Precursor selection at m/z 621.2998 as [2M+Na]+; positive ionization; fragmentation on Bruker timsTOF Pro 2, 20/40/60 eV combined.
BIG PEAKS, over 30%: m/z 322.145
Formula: C15H25NO3S
Smiles: C1(C)=C(C)CCN(S(=O)(=O)CC2CCC3(CCC3)O2)C1
